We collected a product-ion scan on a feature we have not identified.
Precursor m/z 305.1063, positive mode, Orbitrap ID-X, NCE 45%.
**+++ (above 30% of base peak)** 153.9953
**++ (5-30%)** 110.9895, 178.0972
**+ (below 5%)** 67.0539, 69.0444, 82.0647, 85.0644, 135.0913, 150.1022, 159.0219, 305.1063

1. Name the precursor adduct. [M+H]+
2. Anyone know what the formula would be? C14H16N4O2S
3. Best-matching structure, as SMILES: NC(=O)c1ccc(C(=O)N2CCC(c3ncc[nH]3)CC2)s1
